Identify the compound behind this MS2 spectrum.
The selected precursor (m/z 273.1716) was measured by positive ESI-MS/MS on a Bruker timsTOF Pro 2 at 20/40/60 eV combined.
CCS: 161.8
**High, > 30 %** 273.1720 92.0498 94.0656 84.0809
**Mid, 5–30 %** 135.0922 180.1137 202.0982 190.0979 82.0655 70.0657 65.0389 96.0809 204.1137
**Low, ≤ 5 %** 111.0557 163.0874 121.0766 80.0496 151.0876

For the [M+H]+ case the neutral comes to 273.1716 - 1.0073 = 272.1643 Da.
Entry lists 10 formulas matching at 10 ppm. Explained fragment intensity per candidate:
C12H21FN4O2 -1.9 ppm, 89%
C15H20N4O +2.2 ppm, 100%
C13H25N2O2P -3.8 ppm, 82%
Of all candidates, C15H20N4O explains the product ions best (+2.2 ppm, RDBE 8).
Annotated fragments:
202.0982 C11H12N3O+, loss of C4H9N
190.0979 C10H12N3O+, loss of C5H9N
180.1137 C9H14N3O+, loss of C6H7N
135.0922 C8H11N2+, loss of C7H10N2O
94.0656 C6H8N+, loss of C9H13N3O
92.0498 C6H6N+, loss of C9H15N3O
84.0809 C5H10N+, loss of C10H11N3O
Give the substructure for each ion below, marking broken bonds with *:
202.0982 *CN(Cc1cccnc1)Cc1ccon1
190.0979 *N(Cc1cccnc1)Cc1ccon1
180.1137 *N(Cc1ccon1)CC1CCNC1
135.0922 *CN(C*)Cc1cccnc1
Output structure c1cncc(CN(Cc2ccon2)CC2CCNC2)c1, formula C15H20N4O.
